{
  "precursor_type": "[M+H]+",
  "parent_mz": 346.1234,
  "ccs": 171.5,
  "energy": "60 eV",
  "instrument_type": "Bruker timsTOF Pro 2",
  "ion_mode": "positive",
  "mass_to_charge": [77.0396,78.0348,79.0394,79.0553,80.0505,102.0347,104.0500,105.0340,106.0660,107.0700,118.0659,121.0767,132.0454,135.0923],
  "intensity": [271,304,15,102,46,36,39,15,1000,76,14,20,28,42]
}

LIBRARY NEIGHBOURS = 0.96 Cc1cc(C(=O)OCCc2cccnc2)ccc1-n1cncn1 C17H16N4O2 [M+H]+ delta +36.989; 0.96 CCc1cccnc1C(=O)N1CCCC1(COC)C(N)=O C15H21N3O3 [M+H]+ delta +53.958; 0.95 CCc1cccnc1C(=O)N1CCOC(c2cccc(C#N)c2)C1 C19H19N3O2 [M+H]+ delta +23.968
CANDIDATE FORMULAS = C13H18F2N5O2P (-1.4 ppm), C9H15F4N7O3 (-3.3 ppm), C17H19N3O3S (+4.1 ppm), C13H23F3NO2PS (+6.4 ppm), C11H22Cl2FN5O2 (+7.7 ppm); 70 CHNOPSFCl formulas within 10 ppm
FORMULA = C17H19N3O3S
SMILES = CCN(C(C)c1cccnc1)S(=O)(=O)Cc1noc2ccccc12
